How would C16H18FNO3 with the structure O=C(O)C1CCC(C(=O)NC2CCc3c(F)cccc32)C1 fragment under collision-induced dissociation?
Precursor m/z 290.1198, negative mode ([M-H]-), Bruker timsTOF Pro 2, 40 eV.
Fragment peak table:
Peak m/z:
133.0457 112.0772 204.0830 246.1307 290.1196 148.0563 95.0308 70.0300
norm. int.:
1000 658 148 64 48 43 31 29
Ion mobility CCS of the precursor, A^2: 169.8
